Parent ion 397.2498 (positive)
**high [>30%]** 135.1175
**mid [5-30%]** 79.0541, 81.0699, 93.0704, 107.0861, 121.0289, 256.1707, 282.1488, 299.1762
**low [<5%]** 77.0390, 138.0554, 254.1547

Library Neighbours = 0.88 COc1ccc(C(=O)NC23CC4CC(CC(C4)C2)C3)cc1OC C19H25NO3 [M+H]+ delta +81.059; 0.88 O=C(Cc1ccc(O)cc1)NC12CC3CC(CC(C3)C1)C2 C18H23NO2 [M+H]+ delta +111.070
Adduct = [M+H]+
Formula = C24H32N2O3
Smiles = O=C(NC1CCC(O)CC1)c1ccc(NC(=O)C23CC4CC(CC(C4)C2)C3)cc1
Instrument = Bruker timsTOF Pro 2
Collision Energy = 60 eV
Ccs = 217.0
